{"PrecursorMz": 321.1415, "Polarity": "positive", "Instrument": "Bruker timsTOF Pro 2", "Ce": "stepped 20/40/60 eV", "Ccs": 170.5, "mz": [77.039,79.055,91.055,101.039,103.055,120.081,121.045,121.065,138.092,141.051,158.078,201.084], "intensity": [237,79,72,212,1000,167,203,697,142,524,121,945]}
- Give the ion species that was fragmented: [M+H]+
- Empirical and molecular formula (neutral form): C17H18F2N2O2
- Functional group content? alcohol, urea, benzene ring, aryl fluoride
- Give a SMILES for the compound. O=C(NCCc1cc(F)ccc1F)NC(CO)c1ccccc1
